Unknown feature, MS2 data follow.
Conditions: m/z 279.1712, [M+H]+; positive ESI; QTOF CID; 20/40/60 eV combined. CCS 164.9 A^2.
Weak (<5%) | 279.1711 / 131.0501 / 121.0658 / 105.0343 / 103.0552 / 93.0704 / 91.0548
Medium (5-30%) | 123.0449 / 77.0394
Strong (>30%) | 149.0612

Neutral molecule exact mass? 278.1630. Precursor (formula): C15H23N2O3+. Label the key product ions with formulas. 149.0612 C9H9O2+; 123.0449 C7H7O2+; 77.0394 C6H5+. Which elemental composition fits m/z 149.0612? C9H9O2+. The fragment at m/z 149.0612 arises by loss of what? C6H14N2O. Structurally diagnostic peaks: 77.0394 = phenyl. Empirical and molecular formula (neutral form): C15H22N2O3. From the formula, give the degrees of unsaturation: 6. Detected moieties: secondary amine; tertiary amine; benzene ring; morpholine. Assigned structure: CN1CCOC(CNCc2ccc3c(c2)OCCO3)C1. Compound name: [(2,3-dihydro-1,4-benzodioxin-6-yl)methyl][(4-methylmorpholin-2-yl)methyl]amine.
